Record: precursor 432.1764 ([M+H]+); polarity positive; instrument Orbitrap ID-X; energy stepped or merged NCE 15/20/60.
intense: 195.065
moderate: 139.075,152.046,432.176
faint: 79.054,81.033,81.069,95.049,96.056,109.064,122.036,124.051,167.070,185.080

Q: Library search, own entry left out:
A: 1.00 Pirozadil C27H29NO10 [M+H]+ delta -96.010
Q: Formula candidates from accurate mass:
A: C21H25N3O7 (-0.3 ppm), C21H31ClFNO3S (-1.4 ppm), C21H28ClF2NO4 (+3.8 ppm), C18H32ClF2NO4S (-4.0 ppm); 78 CHNOPSFCl formulas within 5 ppm
Q: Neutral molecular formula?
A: C21H25N3O7
Q: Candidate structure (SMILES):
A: COc1cc(C(=O)Nc2cc(C(=O)N3CCOCC3)cn(C)c2=O)cc(OC)c1OC
